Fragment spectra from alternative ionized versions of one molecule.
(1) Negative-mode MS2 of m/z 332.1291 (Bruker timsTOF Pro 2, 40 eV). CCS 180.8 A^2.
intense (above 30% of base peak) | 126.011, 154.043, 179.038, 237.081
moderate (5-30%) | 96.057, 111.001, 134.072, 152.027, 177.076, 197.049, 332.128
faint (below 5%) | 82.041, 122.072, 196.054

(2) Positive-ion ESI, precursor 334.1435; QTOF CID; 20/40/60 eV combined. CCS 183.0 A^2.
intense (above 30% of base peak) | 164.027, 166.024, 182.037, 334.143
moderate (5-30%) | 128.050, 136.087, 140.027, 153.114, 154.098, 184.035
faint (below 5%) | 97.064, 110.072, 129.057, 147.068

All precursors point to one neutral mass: 333.1364 from 332.1291 as [M-H]-, 333.1362 from 334.1435 as [M+H]+.
Formula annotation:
C16H20ClN5O
MS2 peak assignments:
from the [M+H]+ precursor, 182.037 C9H9ClNO+, 164.027 C9H7ClN+, 153.114 C7H13N4+, 136.087 C7H10N3+, 128.050 C9H6N+
Output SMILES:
n1c(C)nc2n1CC(NC(=O)c1cc(Cl)ccc1NCC)CC2
